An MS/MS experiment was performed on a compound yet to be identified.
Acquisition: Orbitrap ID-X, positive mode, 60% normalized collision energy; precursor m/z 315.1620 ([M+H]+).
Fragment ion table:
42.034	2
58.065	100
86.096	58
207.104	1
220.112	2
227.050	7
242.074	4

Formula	C19H23ClN2
Smiles	CN(C)CCCN1c2ccccc2CCc2ccc(Cl)cc21
Name	clomipramine
